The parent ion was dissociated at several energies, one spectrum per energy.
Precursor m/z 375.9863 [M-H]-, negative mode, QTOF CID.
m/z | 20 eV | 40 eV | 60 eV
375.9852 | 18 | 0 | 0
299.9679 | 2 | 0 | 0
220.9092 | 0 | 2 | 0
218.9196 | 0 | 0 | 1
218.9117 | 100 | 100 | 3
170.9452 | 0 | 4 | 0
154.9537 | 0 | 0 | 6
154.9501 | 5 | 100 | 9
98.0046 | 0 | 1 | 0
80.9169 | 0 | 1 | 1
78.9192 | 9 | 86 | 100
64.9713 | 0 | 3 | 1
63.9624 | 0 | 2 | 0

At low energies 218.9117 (C6H4BrO2S-) dominates the spectrum; 78.9192 (Br-) does so at high energies.
{"fragments": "218.9117 C6H4BrO2S-; 154.9501 C6H4Br-; 78.9192 Br-", "formula": "C13H16BrNO5S", "smiles": "C1CCC(COC)(C(=O)O)N1S(=O)(=O)c1ccc(Br)cc1", "name": "1-(4-bromobenzenesulfonyl)-2-(methoxymethyl)pyrrolidine-2-carboxylic acid"}
